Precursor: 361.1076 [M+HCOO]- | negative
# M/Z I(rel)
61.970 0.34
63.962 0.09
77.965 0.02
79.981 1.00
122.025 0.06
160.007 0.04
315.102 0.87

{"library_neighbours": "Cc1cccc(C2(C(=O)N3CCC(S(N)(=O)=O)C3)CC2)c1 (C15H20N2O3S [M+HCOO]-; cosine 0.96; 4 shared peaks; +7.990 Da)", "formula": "C13H20N2O5S", "neutral_losses": "CH2O2 (formic acid from the adduct) to 315.102", "rdbe": "5", "smiles": "CCC1(NC(=O)c2cc(S(N)(=O)=O)c(C)o2)CCOCC1", "instrument": "Orbitrap ID-X, MSn scans merged into one pseudo-MS2", "collision_energy": "NCE 15/20/40/60 merged"}
